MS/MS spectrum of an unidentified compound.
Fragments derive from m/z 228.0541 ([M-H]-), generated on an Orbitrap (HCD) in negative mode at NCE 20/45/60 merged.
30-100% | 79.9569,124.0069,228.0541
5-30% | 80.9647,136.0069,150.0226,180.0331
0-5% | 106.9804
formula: C6H15NO6S
smiles: O=S(=O)(O)CCNC(CO)(CO)CO
name: TES
